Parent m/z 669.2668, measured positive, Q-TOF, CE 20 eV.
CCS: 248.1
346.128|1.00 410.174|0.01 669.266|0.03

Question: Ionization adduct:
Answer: [2M+Na]+
Question: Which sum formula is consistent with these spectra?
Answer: C17H17N5O2
Question: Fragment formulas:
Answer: 346.128 C17H17N5NaO2+
